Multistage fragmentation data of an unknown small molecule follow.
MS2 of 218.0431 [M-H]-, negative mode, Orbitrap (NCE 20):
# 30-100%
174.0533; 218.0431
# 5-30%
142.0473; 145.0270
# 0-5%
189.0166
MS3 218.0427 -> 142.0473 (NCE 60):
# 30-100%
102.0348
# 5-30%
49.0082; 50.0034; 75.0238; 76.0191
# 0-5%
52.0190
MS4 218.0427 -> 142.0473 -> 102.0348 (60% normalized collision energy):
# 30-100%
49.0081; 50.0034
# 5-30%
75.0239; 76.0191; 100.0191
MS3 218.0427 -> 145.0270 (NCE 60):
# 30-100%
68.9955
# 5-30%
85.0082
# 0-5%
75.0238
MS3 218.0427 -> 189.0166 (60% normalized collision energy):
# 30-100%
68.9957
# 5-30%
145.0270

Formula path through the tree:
C9H7F3NO2- -(C2HFO2)-> C7H6F2N- -(F2H2)-> C7H4N-
C9H7F3NO2- -(C2H3NO2)-> C7H4F3-
C9H7F3NO2- -(CH3N)-> C8H4F3O2-
1. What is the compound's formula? C9H8F3NO2
2. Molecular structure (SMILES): c1ccc(NCC(=O)O)cc1C(F)(F)F
